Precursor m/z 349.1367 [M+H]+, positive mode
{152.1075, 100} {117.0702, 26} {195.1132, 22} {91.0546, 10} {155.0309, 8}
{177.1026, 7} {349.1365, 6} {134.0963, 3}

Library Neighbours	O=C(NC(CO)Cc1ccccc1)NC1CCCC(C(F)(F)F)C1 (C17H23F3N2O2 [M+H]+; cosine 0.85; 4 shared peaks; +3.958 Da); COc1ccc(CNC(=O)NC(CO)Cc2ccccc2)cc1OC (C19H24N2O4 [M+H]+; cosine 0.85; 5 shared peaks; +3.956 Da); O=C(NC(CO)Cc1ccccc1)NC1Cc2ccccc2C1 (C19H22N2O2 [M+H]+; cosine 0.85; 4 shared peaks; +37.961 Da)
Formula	C18H18F2N2O3
Precursor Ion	C18H19F2N2O3+
Groups	alcohol, urea, benzene ring, aryl fluoride
Name	3-(4,6-difluoro-2,3-dihydro-1-benzofuran-3-yl)-1-[(2S)-1-hydroxy-3-phenylpropan-2-yl]urea
Smiles	O=C(NC(CO)Cc1ccccc1)NC1COc2cc(F)cc(F)c21
Instrument	Bruker timsTOF Pro 2
Collision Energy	20 eV
Ccs	175.8
